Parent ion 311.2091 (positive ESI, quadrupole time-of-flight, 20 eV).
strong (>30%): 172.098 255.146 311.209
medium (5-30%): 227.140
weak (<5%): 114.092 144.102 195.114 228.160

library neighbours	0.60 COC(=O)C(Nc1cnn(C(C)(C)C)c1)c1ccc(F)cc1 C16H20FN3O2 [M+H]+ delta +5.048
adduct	[M+H]+
neutral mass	310.2005
formula	C15H26N4O3
fragments	255.146 C11H19N4O3+; 228.160 C12H22NO3+; 172.098 C8H14NO3+
groups	ester; methoxy; tertiary amine; pyrrolidine
name	tert-butyl 2-(methoxymethyl)-1-[(1-methyl-1H-1,2,3-triazol-5-yl)methyl]pyrrolidine-2-carboxylate
smiles	COCC1(C(=O)OC(C)(C)C)CCCN1Cc1cnnn1C
